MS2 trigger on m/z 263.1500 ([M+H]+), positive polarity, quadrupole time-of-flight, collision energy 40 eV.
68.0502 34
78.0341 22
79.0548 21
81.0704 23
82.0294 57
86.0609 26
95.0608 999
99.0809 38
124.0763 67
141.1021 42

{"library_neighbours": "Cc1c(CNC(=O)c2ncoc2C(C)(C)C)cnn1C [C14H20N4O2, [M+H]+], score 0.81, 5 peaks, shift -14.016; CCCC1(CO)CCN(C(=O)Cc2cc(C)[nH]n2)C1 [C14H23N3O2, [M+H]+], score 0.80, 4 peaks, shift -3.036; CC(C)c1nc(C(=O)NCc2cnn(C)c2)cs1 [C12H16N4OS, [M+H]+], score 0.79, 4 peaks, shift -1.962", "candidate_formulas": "C13H26OS2 (+0.8 ppm), C13H18N4O2 (-1.0 ppm), C11H17F3N4 (+8.4 ppm); 11 CHNOPSFCl formulas within 10 ppm", "formula": "C13H18N4O2", "name": "5-[(3-methyl-1H-pyrazol-1-yl)methyl]-3-[1-(oxolan-2-yl)ethyl]-1,2,4-oxadiazole", "smiles": "Cc1ccn(Cc2nc(C(C)C3CCCO3)no2)n1"}
